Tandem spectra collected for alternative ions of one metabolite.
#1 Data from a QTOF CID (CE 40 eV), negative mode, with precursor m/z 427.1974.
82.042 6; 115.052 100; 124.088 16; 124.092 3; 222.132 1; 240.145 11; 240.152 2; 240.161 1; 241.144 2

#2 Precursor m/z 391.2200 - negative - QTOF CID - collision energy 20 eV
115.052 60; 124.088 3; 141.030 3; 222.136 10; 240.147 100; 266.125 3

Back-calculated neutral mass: 392.2280 from 427.1974 as [M+Cl]-, 392.2273 from 391.2200 as [M-H]-.
- Best-fit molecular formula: C17H28N8O3
- Label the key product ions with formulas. from the [M-H]- precursor, 240.147 C10H18N5O2-; 222.136 C10H16N5O-; 141.030 C5H5N2O3-; 124.088 C6H10N3-; 115.052 C4H7N2O2-
- Enter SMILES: CC(C)n1nccc1NC(=O)NCC(O)CNC(=O)Nc1ccnn1C(C)C
